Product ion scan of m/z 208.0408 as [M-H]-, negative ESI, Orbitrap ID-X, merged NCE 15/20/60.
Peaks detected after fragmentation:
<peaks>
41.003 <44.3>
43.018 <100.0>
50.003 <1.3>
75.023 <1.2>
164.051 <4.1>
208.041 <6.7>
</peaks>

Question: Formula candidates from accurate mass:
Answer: C5H9ClFN5O (+0.5 ppm), C6H7N7S (-1.4 ppm), C13H7NO2 (+1.9 ppm), C8H10F3NS (-2.5 ppm), C10H8FNO3 (-3.6 ppm); 6 CHNOPSFCl formulas within 5 ppm
Question: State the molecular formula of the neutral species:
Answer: C10H8FNO3
Question: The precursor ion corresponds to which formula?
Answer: C10H7FNO3-
Question: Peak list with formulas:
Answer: 164.051 C9H7FNO-; 43.018 C2H3O-; 41.003 C2HO-
Question: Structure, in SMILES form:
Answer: O=C(O)C1CC(c2cccc(F)c2)=NO1
